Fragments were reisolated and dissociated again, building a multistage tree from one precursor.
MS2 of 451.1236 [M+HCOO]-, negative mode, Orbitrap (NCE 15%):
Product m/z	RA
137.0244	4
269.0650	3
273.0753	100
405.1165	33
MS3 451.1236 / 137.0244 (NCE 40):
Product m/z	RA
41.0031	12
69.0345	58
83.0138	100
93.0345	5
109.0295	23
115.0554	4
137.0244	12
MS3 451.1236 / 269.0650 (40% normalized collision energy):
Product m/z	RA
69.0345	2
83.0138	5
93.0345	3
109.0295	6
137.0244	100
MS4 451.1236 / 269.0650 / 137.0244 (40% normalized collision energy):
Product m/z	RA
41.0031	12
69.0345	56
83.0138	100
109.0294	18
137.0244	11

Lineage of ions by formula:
C21H23O11-, minus C14H18O8 gives C7H5O3-
C21H23O11-, minus C9H10O4 gives C12H13O7-, minus C5H8O4 gives C7H5O3-
Formula	C20H22O9
Class	Phenylpropanoids and polyketides > Flavonoids > Flavonoid glycosides
Smiles	C1c2c(O)cc(OC3OC(CO)C(O)C3O)cc2OC(c2ccc(O)cc2)C1O
Name	3,5-Dihydroxy-2-(4-hydroxyphenyl)-3,4-dihydro-2H-chromen-7-yl pentofuranoside
